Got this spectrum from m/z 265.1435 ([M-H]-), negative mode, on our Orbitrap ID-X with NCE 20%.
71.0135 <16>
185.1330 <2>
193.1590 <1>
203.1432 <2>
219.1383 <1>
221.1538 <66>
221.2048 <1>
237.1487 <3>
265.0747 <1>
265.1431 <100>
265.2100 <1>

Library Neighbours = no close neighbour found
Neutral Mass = 266.1518
Candidate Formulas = C9H23N4O3P (0.0 ppm), C10H23ClN4O2 (-0.7 ppm), C16H23FS (+1.2 ppm), C13H24F2OS (-3.1 ppm), C15H22O4 (-3.9 ppm); 6 CHNOPSFCl formulas within 5 ppm
Formula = C15H22O4
Rdbe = 5
Np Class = Terpenoids / Sesquiterpenoids
Groups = lactone, alcohol
Smiles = C1C=C2C(=O)OC(O)C2(O)C2(C)CCCC(C)(C)C12
Name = 1,9b-dihydroxy-6,6,9a-trimethyl-1,5,5a,7,8,9-hexahydrobenzo[e][2]benzofuran-3-one
Reported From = Warburgia ugandensis
